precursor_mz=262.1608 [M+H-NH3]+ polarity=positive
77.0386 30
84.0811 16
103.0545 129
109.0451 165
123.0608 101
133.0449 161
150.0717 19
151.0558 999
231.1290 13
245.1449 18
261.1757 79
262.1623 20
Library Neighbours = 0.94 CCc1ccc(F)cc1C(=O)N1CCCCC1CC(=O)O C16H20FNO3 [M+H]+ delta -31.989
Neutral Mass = 278.1794
Formula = C16H23FN2O
Fragments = 151.0558 C9H8FO+; 133.0449 C9H6F+; 123.0608 C8H8F+; 109.0451 C7H6F+; 103.0545 C8H7+; 77.0386 C6H5+
Diagnostic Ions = 109.0451 = fluorobenzyl; 77.0386 = phenyl
Smiles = CCc1ccc(F)cc1C(=O)N1CCCCC1CCN
Name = 2-[1-(2-ethyl-5-fluorobenzoyl)piperidin-2-yl]ethan-1-amine
Instrument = Bruker timsTOF Pro 2
Collision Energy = 40 eV
Ccs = 156.4
